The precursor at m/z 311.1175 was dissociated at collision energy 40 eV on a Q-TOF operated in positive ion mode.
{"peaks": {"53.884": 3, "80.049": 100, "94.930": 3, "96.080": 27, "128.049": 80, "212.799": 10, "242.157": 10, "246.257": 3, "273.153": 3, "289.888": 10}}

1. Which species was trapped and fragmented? [M+H]+
2. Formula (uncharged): C13H18N4O3S
3. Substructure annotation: amide, sulfone, pyrazole
4. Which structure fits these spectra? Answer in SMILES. c1cn(CCS(C)(=O)=O)nc1NC(=O)c1c(C)ccn1C
